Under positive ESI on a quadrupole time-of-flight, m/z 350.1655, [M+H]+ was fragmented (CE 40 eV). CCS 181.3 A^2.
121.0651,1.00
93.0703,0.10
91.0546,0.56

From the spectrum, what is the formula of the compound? C16H23N5O2S. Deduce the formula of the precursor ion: C16H24N5O2S+. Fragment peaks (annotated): 121.0651 C8H9O+; 93.0703 C7H9+; 91.0546 C7H7+. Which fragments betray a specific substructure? 91.0546 = benzyl/tropylium. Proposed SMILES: COc1ccccc1CN(C)C(=O)CSc1nnnn1C(C)(C)C.
